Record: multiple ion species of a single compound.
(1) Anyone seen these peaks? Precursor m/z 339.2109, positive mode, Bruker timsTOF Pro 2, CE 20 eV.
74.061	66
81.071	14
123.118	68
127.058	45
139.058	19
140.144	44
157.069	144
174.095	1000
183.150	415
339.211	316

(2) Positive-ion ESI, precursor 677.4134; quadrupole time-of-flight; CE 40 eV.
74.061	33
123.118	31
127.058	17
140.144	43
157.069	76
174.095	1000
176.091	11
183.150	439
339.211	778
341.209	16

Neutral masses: 338.2036 from 339.2109 as [M+H]+; 338.2031 from 677.4134 as [2M+H]+.
1. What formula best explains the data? C18H30N2O2S
2. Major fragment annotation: from the [M+H]+ precursor, 183.150 C10H19N2O+, 174.095 C8H16NOS+, 157.069 C8H13OS+, 123.118 C9H15+, 74.061 C3H8NO+
3. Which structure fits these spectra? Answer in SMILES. O=C(NC1CCCC(C2CC2)C1)NC1CCOC2(CCSC2)C1
